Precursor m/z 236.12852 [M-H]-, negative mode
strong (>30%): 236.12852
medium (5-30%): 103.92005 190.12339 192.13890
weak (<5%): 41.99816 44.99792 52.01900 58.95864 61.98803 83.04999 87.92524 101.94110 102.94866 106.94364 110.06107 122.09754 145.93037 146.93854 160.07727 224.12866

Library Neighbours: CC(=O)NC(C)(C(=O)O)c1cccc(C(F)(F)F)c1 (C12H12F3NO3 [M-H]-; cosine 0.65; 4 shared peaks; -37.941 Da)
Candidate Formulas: C7H20N5O2P (+1.4 ppm), C13H19NO3 (-2.9 ppm), C6H16FN7O2 (+3.6 ppm); 5 CHNOPSFCl formulas within 5 ppm
Formula: C13H19NO3
Smiles: O=C(O)C1(C(=O)N2CC3CCCCC3C2)CC1
Instrument: Orbitrap ID-X, MSn scans merged into one pseudo-MS2
Collision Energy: NCE 20/30/40/60 merged
